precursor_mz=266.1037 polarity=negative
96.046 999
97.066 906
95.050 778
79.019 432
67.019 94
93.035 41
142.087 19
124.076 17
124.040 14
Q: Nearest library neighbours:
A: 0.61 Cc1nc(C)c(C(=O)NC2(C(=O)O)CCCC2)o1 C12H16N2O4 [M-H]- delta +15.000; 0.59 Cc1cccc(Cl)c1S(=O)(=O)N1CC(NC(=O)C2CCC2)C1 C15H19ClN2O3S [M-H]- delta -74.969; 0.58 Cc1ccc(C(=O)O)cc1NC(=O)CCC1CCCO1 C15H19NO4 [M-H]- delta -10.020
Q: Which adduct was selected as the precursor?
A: [M-H]-
Q: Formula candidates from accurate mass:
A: C13H17NO5 (+1.1 ppm), C14H21NS2 (-2.1 ppm), C7H18N5O4P (+5.0 ppm); 12 CHNOPSFCl formulas within 10 ppm
Q: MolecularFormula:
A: C13H17NO5
Q: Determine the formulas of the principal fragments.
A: 97.066 C6H9O-; 96.046 C5H6NO-; 95.050 C6H7O-; 93.035 C6H5O-; 79.019 C5H3O-; 67.019 C4H3O-
Q: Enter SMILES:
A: O=C(O)c1occc1CNC(=O)C1(O)CCCCC1
Q: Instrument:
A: Bruker timsTOF Pro 2
Q: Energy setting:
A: 40 eV
Q: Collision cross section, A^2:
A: 162.5
